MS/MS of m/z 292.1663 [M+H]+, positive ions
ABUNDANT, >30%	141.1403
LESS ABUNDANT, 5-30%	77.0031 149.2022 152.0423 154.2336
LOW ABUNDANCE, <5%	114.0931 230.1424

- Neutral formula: C15H21N3O3
- Fragment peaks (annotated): 141.1403 C8H17N2+, 114.0931 C6H12NO+, 77.0031 C5HO+
- What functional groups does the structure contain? amide, methoxy, primary amine, pyridine
- Predicted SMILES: C1CC2(CCC1NC(=O)c1c[nH]c(=O)cc1OC)CC2N
- Instrument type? Bruker timsTOF Pro 2
- Energy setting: 20/40/60 eV combined
- CCS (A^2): 203.9
